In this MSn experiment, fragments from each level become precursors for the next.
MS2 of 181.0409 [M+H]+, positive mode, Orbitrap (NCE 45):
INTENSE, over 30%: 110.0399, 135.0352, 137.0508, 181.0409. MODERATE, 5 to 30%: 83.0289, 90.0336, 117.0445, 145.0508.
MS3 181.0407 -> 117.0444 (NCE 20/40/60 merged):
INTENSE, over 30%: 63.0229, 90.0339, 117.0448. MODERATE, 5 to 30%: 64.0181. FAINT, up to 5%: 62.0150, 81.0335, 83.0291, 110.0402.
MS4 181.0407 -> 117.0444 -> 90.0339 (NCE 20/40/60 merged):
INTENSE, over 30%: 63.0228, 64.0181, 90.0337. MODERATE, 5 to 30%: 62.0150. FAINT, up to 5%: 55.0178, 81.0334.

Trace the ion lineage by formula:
C8H6FN2O2+ -(CHFO2)-> C7H5N2+ -(CHN)-> C6H4N+
Q: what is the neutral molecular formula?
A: C8H5FN2O2
Q: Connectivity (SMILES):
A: O=C(O)c1cc2nc[nH]c2cc1F
Q: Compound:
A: 5-fluoro-1H-1,3-benzodiazole-6-carboxylic acid
